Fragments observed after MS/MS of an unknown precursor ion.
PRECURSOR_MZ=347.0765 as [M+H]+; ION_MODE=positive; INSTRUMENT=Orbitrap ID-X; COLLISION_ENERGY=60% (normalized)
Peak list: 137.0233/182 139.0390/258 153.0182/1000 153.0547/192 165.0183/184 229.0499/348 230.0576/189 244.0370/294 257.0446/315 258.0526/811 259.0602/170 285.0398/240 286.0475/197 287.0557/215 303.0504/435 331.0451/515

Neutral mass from [M+H]+: 347.0765 - 1.0073 = 346.0692 Da.
Against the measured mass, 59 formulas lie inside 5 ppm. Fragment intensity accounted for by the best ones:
C8H16F2N6O3S2 -0.3 ppm, 94%
C10H14N6O6S -1.0 ppm, 100%
C17H14O8 +1.0 ppm, 100%
C11H21ClFN2O3PS +2.7 ppm, 71%
Tie-break: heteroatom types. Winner C17H14O8 (+1.0 ppm, RDBE 11); runner-up C10H14N6O6S needs more element kinds.
Given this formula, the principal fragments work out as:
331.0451 C16H11O8+, loss of CH4
303.0504 C15H11O7+, loss of C2H4O
287.0557 C15H11O6+, loss of C2H4O2
286.0475 C15H10O6+, loss of C2H5O2
285.0398 C15H9O6+, loss of C2H6O2
258.0526 C14H10O5+, loss of C3H5O3
257.0446 C14H9O5+, loss of C3H6O3
153.0182 C7H5O4+, loss of C10H10O4; flavonoid A-ring RDA ion (1,3A+)
139.0390 C7H7O3+, loss of C10H8O5
Verdict: Syringetin, formula C17H14O8, SMILES COc1cc(-c2oc3cc(O)cc(O)c3c(=O)c2O)cc(OC)c1O.
What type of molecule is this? Phenylpropanoids and polyketides / Flavonoids
It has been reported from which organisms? Pinus halepensis, Pinus brutia
